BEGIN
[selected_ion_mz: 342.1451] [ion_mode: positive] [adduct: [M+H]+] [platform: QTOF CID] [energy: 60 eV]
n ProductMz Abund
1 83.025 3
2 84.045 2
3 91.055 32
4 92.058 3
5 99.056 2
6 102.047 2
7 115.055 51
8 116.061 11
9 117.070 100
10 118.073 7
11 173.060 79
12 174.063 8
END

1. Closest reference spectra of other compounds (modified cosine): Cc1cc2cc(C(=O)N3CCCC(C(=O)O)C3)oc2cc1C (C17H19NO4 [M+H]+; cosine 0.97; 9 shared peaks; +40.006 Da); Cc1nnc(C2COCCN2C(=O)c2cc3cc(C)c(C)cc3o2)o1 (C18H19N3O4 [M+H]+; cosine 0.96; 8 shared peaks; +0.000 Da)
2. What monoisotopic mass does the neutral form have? 341.1376
3. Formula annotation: C18H19N3O4
4. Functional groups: amide, benzene ring, morpholine, furan
5. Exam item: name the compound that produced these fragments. 4-(5,6-dimethyl-1-benzofuran-2-carbonyl)-2-(5-methyl-1,3,4-oxadiazol-2-yl)morpholine
6. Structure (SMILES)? Cc1nnc(C2CN(C(=O)c3cc4cc(C)c(C)cc4o3)CCO2)o1
